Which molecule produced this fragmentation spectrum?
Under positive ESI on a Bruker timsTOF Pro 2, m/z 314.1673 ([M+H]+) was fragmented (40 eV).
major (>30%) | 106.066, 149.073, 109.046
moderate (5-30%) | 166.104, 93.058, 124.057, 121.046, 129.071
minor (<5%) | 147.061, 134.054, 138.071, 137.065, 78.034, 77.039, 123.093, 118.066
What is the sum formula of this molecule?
C18H20FN3O
Annotated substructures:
urea; benzene ring; pyridine; aryl fluoride
Identify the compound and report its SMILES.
O=C(NCCc1cccnc1)NCC1(c2cccc(F)c2)CC1
